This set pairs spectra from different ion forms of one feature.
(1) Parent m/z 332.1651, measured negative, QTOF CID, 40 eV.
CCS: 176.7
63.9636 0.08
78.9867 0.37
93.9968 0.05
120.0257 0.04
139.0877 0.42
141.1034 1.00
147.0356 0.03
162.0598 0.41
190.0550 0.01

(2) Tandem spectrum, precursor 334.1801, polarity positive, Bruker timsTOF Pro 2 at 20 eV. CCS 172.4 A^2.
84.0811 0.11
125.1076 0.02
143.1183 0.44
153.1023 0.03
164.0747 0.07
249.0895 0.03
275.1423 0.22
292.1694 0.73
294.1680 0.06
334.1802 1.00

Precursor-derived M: 333.1724 from 332.1651 as [M-H]-, 333.1728 from 334.1801 as [M+H]+.
Formula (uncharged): C14H27N3O4S
Give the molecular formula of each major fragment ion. from the [M+H]+ precursor, 292.1694 C12H26N3O3S+, 275.1423 C12H23N2O3S+, 164.0747 C6H14NO2S+, 143.1183 C7H15N2O+, 84.0811 C5H10N+
Structure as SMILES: CC(=O)NC1CCCN(C(=O)C(CC(C)C)NS(C)(=O)=O)C1
